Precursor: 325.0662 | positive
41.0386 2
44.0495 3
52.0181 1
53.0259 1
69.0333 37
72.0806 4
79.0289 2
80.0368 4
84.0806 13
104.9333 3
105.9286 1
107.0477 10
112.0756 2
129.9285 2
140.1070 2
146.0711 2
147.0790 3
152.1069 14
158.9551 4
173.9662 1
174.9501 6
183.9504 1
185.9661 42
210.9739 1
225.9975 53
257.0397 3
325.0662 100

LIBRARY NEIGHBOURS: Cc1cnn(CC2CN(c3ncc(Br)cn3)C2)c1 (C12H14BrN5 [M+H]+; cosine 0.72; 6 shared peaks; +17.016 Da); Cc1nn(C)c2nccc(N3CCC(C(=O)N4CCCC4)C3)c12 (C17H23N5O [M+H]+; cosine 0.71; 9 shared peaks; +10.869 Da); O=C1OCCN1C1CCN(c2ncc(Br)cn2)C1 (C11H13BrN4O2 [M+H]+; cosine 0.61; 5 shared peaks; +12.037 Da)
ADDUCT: [M+H]+
NEUTRAL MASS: 324.0586
FORMULA: C13H17BrN4O
GROUPS: amide; pyrimidine; aryl bromide
SMILES: CN(CC1CN(c2ncc(Br)cn2)C1)C(=O)C1CC1
INSTRUMENT: Orbitrap ID-X, MSn scans merged into one pseudo-MS2
COLLISION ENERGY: merged NCE 20/40/45/60
